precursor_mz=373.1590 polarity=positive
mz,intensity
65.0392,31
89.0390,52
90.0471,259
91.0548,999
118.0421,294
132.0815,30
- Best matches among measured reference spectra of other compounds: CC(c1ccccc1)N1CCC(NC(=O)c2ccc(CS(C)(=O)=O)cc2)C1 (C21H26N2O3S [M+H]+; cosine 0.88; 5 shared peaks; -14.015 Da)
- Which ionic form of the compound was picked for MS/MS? [M+H]+
- What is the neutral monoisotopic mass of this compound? 372.1508
- Formulas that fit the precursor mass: C16H27ClF2O5 (+0.6 ppm), C20H24N2O3S (+2.6 ppm), C16H24N2O8 (-4.1 ppm), C15H31Cl2N2O2P (+4.6 ppm); 93 CHNOPSFCl formulas within 10 ppm
- Predicted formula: C20H24N2O3S
- Molecular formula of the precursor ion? C20H25N2O3S+
- Do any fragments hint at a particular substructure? 91.0548 = benzyl/tropylium
- Structure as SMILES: c1cc(CS(C)(=O)=O)ccc1C(=O)NC1CCN(Cc2ccccc2)C1
- MS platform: Bruker timsTOF Pro 2
- Energy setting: 60 eV
- Collision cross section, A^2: 198.2
